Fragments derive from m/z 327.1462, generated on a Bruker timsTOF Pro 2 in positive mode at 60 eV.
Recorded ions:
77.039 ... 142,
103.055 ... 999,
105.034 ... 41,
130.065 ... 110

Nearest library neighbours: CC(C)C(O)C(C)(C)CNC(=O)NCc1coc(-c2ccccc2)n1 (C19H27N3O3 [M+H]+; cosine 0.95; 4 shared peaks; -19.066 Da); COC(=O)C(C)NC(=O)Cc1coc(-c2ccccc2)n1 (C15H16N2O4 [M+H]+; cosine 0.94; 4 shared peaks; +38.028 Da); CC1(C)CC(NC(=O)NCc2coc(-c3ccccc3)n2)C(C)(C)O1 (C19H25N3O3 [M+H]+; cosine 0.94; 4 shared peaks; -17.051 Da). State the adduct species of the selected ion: [M+H]+. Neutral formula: C17H18N4O3. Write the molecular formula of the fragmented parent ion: C17H19N4O3+. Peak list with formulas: 130.065 C9H8N+; 77.039 C6H5+. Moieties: amide, benzene ring. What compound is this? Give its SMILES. c1ccc(-c2nc(Cc3nc(C(C)(C)NC(C)=O)no3)co2)cc1.
